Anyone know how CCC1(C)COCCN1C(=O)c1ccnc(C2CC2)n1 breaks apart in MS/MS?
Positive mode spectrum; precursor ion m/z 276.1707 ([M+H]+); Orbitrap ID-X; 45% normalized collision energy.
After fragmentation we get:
-----
- (41.0385,0.06)
- (45.0333,0.10)
- (69.0695,0.14)
- (83.0489,0.08)
- (119.0601,1.00)
- (120.0680,0.07)
- (121.0758,0.68)
- (135.0916,0.07)
- (137.0709,0.12)
- (140.1065,0.04)
- (146.0711,0.40)
- (162.1022,0.06)
- (165.0659,0.05)
- (190.0975,0.45)
- (276.1712,0.09)
-----
